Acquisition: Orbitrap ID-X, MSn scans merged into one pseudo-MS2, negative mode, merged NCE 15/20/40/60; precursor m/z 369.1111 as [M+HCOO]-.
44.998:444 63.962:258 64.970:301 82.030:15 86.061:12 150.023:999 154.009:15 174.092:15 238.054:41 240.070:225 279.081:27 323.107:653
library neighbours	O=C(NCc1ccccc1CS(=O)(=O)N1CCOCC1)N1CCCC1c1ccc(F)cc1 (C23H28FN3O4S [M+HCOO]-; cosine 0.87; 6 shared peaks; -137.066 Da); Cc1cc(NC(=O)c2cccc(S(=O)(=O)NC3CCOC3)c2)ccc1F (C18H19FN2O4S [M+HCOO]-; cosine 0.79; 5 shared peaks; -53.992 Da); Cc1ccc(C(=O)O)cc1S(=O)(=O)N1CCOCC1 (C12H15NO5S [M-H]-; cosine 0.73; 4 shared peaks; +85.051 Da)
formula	C15H20N2O4S
fragments	323.107 C15H19N2O4S-; 150.023 C4H8NO3S-; 64.970 HO2S-
rdbe	7
smiles	Cc1ccc(S(=O)(=O)N2CCOCC2)cc1C(=O)NC1CC1
